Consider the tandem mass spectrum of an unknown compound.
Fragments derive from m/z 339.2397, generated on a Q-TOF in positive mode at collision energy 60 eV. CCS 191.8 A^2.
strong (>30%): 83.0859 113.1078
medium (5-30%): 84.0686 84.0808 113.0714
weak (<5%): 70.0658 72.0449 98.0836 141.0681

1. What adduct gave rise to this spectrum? [M+H]+
2. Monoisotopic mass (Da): 338.2318
3. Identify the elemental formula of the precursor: C17H31N4O3+
4. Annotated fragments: 113.1078 C6H13N2+; 113.0714 C5H9N2O+; 84.0808 C5H10N+; 84.0686 C4H8N2+; 83.0859 C6H11+
5. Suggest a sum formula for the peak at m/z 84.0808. C5H10N+
6. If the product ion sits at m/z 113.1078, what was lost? C11H18N2O3
7. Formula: C17H30N4O3
8. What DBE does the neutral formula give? 5
9. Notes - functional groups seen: amide, tertiary amine, urea, piperazine
10. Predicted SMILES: CCNC(=O)NC(=O)C(C)N1CCN(C(=O)C2CCCCC2)CC1
11. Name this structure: 1-[2-(4-cyclohexanecarbonylpiperazin-1-yl)propanoyl]-3-ethylurea
